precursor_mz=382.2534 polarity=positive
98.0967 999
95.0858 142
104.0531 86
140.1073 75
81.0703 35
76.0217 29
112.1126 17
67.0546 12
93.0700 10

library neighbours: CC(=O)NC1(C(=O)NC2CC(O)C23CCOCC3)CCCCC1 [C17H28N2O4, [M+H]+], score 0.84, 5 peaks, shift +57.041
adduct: [M+H]+
neutral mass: 381.2450
formula: C20H35N3O2S
fragments: 140.1073 C8H14NO+; 104.0531 C4H10NS+; 98.0967 C6H12N+; 95.0858 C7H11+; 81.0703 C6H9+
smiles: CC(=O)NC1(C(=O)NCC2(N3CCSCC3)CCCCC2)CCCCC1
instrument: Bruker timsTOF Pro 2
collision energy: 60 eV
ccs: 189.4
